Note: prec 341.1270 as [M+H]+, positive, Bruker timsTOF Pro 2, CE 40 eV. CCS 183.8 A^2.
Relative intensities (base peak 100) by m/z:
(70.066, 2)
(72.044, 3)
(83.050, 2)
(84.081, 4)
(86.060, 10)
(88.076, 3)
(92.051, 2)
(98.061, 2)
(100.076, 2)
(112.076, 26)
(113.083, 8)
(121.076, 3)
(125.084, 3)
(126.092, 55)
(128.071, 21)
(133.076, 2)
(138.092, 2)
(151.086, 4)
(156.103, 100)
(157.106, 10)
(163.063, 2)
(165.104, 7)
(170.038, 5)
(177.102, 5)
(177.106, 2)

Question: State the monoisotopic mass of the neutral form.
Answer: 340.1190
Question: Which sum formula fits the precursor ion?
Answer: C16H22ClN2O4+
Question: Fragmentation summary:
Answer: 156.103 C8H14NO2+, 128.071 C6H10NO2+, 126.092 C7H12NO+, 112.076 C6H10NO+, 86.060 C4H8NO+
Question: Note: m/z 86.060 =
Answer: C4H8NO+
Question: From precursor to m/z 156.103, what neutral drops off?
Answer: C8H8ClNO2
Question: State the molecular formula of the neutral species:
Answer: C16H21ClN2O4
Question: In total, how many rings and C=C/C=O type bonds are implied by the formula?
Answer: 7
Question: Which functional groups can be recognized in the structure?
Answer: amide, methoxy, tertiary amine, benzene ring, morpholine, aryl chloride
Question: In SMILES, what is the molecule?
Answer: COc1ccc(NC(=O)CN2CCOC3COCCC32)cc1Cl
